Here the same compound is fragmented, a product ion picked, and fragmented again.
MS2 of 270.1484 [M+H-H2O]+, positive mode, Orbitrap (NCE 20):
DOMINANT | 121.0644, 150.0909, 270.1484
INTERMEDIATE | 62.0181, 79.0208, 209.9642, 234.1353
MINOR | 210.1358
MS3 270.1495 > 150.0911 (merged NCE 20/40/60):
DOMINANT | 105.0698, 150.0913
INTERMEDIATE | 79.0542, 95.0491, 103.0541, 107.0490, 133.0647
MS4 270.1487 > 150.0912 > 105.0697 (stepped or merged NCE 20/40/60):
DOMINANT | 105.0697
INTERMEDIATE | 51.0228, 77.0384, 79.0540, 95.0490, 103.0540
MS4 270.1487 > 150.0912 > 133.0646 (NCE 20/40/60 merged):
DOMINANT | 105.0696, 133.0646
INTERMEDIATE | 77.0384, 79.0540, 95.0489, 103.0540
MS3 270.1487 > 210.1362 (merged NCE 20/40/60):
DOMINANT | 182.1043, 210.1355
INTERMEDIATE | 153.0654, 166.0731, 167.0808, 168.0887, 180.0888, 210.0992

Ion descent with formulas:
C17H20NO2+ -(C8H8O)-> C9H12NO+ -(CH3NO)-> C8H9+
C17H20NO2+ -(C8H8O)-> C9H12NO+ -(H3N)-> C9H9O+
1. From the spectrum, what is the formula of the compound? C17H21NO3
2. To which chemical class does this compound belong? Benzenoids > Benzene and substituted derivatives > Phenethylamines
3. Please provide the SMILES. c1cc(O)ccc1C(O)C(C)NCCc1ccc(O)cc1
4. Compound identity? ritodrine
